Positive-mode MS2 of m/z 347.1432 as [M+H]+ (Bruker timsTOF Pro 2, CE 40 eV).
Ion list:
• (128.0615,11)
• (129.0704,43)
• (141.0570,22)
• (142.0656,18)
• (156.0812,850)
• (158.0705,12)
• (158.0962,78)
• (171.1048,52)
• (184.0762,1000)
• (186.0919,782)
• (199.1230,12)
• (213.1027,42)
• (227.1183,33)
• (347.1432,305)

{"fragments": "227.1183 C14H15N2O+; 213.1027 C13H13N2O+; 186.0919 C12H12NO+; 184.0762 C12H10NO+; 158.0962 C11H12N+; 156.0812 C11H10N+", "formula": "C18H22N2O3S", "groups": "amide, benzene ring, pyridine", "smiles": "c1(C)ccc2cc(C(=O)N3CCS(=O)(=O)C(C)C3C)c(C)nc2c1"}
